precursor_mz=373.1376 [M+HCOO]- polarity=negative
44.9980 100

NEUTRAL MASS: 328.1399
FORMULA: C16H19F3N2O2
PRECURSOR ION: C17H20F3N2O4-
SMILES: Cc1nc(C(F)(F)F)ccc1C(=O)N1CCC(O)C12CCCC2
INSTRUMENT: Orbitrap ID-X
COLLISION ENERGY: NCE 60
